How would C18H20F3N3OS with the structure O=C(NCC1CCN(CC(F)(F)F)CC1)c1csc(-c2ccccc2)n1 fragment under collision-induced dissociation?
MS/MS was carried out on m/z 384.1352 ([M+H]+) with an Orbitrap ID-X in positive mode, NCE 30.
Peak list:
- 180.0993: 100 = C8H13F3N+
- 205.0429: 2 = C10H9N2OS+
- 206.0269: 8
- 217.0429: 6 = C11H9N2OS+
- 285.1056: 6 = C16H17N2OS+
- 384.1345: 22 = C18H21F3N3OS+
